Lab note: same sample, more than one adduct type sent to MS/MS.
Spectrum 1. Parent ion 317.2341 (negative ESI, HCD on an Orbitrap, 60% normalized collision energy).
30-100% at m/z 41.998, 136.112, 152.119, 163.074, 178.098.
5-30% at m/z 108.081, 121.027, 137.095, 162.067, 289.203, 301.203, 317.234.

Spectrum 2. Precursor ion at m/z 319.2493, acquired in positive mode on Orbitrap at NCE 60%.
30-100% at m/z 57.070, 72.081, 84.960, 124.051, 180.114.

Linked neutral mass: 318.2414 from 317.2341 as [M-H]-; 318.2420 from 319.2493 as [M+H]+
Candidate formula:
C18H30N4O
What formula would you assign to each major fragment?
from the [M-H]- precursor, 178.098 C9H12N3O-, 163.074 C8H9N3O-, 152.119 C8H14N3-, 136.112 C9H14N-, 41.998 CNO-
Putative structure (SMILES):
CC1CCN(C(=O)Nc2cc(C(C)(C)C)nn2C)CC12CCC2
